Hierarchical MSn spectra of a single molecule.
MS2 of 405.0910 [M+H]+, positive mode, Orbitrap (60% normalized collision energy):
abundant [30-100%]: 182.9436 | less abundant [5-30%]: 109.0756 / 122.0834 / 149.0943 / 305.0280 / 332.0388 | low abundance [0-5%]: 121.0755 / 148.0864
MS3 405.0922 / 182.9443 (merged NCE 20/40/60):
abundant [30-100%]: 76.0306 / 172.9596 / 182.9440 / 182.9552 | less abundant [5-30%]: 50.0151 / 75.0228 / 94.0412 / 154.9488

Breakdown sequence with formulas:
C18H22BrN4O2+, minus C11H18N4O gives C7H4BrO+
FORMULA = C18H21BrN4O2
SMILES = CCC(=O)NCc1nc2c(n1C)CN(C(=O)c1cccc(Br)c1)CC2
NAME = N-{[5-(3-BROMOBENZOYL)-3-METHYL-3H,4H,5H,6H,7H-IMIDAZO[4,5-C]PYRIDIN-2-YL]METHYL}PROPANAMIDE
